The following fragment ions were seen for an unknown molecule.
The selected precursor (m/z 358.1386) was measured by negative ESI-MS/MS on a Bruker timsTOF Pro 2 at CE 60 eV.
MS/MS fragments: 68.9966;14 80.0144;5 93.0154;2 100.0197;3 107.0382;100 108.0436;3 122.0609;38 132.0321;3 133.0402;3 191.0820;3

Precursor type [M-H]-; M(neutral) = 358.1386 + 1.0073 = 359.1459 Da.
formula_candidates=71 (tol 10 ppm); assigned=C16H20F3N3O3; error=+0.6 ppm; rdbe=7
Proposed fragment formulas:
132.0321 C7H4N2O-, loss of C9H15F3NO2
122.0609 C7H8NO-, loss of C9H11F3N2O2
107.0382 C6H5NO-, loss of C10H14F3N2O2
80.0144 C4H2NO-, loss of C12H17F3N2O2
68.9966 CF3-, loss of C15H19N3O3
Fragment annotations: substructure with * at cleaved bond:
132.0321 *NC(=O)c1cc(*)nc(C)c1
122.0609 *c1cc(C)nc(OC)c1
68.9966 *C(F)(F)F
Our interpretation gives N-[1-acetyl-6-(trifluoromethyl)piperidin-3-yl]-2-methoxy-6-methylpyridine-4-carboxamide (C16H20F3N3O3): COc1cc(C(=O)NC2CCC(C(F)(F)F)N(C(C)=O)C2)cc(C)n1
